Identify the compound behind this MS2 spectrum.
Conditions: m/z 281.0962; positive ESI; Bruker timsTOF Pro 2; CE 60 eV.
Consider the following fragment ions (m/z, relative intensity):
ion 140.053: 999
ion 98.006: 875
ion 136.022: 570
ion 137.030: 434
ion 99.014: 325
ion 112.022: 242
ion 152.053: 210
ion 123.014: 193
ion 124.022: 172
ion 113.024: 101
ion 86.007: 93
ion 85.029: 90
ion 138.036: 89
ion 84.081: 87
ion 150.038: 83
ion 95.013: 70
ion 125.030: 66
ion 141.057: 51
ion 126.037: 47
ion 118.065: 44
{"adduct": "[M+H]+", "formula": "C13H16N2O3S", "smiles": "O=C(O)C1CC1C(=O)N1CCCC(c2nccs2)C1", "name": "2-[3-(1,3-thiazol-2-yl)piperidine-1-carbonyl]cyclopropane-1-carboxylic acid"}
